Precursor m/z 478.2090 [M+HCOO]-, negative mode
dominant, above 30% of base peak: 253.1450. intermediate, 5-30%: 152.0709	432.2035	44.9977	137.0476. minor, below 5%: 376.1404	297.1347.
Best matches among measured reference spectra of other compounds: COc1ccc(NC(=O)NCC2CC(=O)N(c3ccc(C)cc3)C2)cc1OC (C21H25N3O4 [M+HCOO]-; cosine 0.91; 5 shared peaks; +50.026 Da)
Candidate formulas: C15H33ClFN5O6 (+1.1 ppm), C24H27N5O3 (-1.4 ppm), C17H32N5O6P (+4.1 ppm); 55 CHNOPSFCl formulas within 5 ppm
Elemental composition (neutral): C24H27N5O3
What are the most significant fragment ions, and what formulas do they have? 432.2035 C24H26N5O3-; 376.1404 C20H18N5O3-
Detected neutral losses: CH2O2 (formic acid from the adduct) to 432.2035
What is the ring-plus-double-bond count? 14
Q: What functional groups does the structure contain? methoxy; urea; benzene ring; piperidine
Which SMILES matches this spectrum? COc1ccc(NC(=O)Nc2cccc(-c3ccc(N4CCCCC4)nn3)c2)c(OC)c1
What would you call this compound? 3-(2,4-DIMETHOXYPHENYL)-1-{3-[6-(PIPERIDIN-1-YL)PYRIDAZIN-3-YL]PHENYL}UREA
Instrument: Orbitrap ID-X
Which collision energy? NCE 20%
